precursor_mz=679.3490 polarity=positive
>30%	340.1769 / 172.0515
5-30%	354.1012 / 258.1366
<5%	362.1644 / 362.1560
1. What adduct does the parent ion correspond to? [2M+H]+
2. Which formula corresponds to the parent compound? C18H21N5O2
3. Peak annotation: 340.1769 C18H22N5O2+, 258.1366 C13H16N5O+, 172.0515 C9H6N3O+
4. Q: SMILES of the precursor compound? N(C(=O)C1CC1C)C1CCN(C(=O)c2ccc(-c3ncn[nH]3)cc2)C1
5. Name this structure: 2-methyl-N-{1-[4-(1H-1,2,4-triazol-5-yl)benzoyl]pyrrolidin-3-yl}cyclopropane-1-carboxamide
6. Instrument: Bruker timsTOF Pro 2
7. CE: 20/40/60 eV combined
8. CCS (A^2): 259.9
